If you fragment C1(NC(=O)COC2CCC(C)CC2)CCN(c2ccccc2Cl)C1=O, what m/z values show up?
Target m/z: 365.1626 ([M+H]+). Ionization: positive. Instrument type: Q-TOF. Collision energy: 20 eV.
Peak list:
mass: 140.027; 211.063; 221.048; 223.064; 269.069; 365.162
RA: 3; 50; 5; 8; 100; 11
CCS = 191.0
